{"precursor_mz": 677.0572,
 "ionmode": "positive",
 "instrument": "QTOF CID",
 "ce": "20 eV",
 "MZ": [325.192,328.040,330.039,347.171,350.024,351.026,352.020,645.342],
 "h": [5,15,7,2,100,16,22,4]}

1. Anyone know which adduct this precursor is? [2M+Na]+
2. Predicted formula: C14H14ClNO4S
